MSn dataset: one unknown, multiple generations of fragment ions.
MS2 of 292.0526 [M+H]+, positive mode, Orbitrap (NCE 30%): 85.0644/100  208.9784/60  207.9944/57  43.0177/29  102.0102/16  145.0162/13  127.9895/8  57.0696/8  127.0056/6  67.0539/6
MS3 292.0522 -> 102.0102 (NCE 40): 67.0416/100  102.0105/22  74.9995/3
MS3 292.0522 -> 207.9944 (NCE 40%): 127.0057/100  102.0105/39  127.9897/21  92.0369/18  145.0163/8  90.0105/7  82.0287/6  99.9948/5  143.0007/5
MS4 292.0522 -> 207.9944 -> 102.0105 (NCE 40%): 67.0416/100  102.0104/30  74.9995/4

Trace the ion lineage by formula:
C10H15ClN3O3S+ -(C5H8O)-> C5H7ClN3O2S+
Formula	C10H14ClN3O3S
Smiles	CC1(NS(=O)(=O)c2cc(Cl)cnc2N)CCOC1
